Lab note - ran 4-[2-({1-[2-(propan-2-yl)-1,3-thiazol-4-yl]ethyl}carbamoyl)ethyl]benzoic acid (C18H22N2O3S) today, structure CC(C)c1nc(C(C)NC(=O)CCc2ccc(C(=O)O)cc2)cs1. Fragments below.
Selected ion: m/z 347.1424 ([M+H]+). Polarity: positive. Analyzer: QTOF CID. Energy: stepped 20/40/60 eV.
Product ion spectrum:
- Moderate, 5-30%: 85.011 138.038 [C7H8NS+] 139.046 [C7H9NS+] 156.065 347.143 [C18H23N2O3S+]
- Major, 30-100%: 154.069 [C8H12NS+]
CCS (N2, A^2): 174.5
